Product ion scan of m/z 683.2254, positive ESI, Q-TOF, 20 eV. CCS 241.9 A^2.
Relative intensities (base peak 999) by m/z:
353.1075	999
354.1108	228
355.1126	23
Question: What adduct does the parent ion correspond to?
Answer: [2M+Na]+
Question: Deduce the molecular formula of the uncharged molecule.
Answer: C18H16F2N2O2
